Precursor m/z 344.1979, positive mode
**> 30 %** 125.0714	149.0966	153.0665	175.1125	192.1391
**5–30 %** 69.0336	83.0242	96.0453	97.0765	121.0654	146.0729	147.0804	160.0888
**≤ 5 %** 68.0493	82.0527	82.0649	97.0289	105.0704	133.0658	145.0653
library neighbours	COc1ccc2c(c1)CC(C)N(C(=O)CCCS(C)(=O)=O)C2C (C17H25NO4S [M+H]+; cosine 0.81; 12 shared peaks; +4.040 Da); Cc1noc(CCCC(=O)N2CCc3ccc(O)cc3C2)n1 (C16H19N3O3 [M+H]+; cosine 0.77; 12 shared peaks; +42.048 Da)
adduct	[M+H]+
neutral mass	343.1896
formula	C19H25N3O3
groups	amide; methoxy; benzene ring
smiles	CC1c2ccc(OC)cc2CC(C)N1C(=O)CCCc1nc(C)no1
instrument	Bruker timsTOF Pro 2
collision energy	40 eV
ccs	185.9
